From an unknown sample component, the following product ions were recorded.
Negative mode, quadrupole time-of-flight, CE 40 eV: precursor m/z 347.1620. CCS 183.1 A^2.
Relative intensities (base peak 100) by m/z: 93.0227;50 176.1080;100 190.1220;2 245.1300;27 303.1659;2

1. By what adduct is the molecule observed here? [M-H]-
2. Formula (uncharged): C18H24N2O5
3. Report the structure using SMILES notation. O=C(O)CC1COCCN1C(=O)c1ccnc(OC2CCCCC2)c1
4. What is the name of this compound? 2-{4-[2-(cyclohexyloxy)pyridine-4-carbonyl]morpholin-3-yl}acetic acid
